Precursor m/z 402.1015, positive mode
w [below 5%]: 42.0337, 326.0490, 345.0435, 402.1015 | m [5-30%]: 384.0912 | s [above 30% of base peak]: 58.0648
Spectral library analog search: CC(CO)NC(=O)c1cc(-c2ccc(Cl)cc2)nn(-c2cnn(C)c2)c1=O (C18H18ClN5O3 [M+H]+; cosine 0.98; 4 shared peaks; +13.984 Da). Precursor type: [M+H]+. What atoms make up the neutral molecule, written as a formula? C20H17ClFN3O3. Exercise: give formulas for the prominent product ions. 384.0912 C20H16ClFN3O2+, 58.0648 C3H8N+. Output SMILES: CC(CO)NC(=O)c1cc(-c2ccc(Cl)cc2)nn(-c2cccc(F)c2)c1=O. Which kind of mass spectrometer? Orbitrap ID-X. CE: NCE 20%.
